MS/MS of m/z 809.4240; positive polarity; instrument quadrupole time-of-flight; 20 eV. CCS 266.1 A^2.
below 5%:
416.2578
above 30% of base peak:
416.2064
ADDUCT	[2M+Na]+
FORMULA	C22H27N5O2
PRECURSOR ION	C44H54N10NaO4+
